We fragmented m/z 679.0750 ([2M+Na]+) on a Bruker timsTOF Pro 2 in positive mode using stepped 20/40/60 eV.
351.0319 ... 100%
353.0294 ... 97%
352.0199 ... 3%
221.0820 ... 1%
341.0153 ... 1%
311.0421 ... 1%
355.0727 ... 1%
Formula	C13H17BrN2O3
